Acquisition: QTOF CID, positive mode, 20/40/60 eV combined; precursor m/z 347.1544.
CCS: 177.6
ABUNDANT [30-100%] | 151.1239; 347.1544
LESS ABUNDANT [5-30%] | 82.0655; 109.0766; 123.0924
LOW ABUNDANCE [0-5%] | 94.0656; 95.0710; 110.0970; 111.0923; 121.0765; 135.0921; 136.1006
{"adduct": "[M+H]+", "formula": "C17H22N4O2S", "smiles": "Cc1ccc(C#N)cc1S(=O)(=O)NC(C)Cc1c(C)nn(C)c1C"}
